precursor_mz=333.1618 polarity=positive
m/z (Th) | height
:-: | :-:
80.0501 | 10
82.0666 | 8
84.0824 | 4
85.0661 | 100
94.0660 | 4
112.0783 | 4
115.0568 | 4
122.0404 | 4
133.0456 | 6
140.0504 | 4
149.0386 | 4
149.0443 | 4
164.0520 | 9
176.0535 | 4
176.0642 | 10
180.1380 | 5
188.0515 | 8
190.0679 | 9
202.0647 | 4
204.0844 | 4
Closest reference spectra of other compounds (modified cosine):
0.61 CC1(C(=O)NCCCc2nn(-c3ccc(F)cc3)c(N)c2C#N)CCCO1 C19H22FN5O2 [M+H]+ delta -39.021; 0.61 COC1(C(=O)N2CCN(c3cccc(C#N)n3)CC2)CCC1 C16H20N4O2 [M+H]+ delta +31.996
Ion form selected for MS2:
[M+H]+
Which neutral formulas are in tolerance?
C18H21FN2O3 (+2.7 ppm), C14H20N8S (+4.1 ppm), C15H25ClF4O (+4.6 ppm), C13H24N4O4S (+8.1 ppm); 53 CHNOPSFCl formulas within 10 ppm
Candidate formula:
C18H21FN2O3
Number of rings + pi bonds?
9
Please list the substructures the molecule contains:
amide, benzene ring, piperidine, aryl fluoride
Translate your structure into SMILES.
CC1(C(=O)N2CCC(c3noc4cc(F)ccc34)CC2)CCOC1
Instrument:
Bruker timsTOF Pro 2
Which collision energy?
60 eV
Collision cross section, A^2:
175.2
